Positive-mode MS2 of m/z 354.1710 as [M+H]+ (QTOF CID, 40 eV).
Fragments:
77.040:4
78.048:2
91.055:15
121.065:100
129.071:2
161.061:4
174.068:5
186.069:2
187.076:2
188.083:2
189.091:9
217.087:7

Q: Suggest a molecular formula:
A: C21H23NO4
Q: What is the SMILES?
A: COc1cccc(CNC(=O)C2CC23CCOc2ccc(OC)cc23)c1
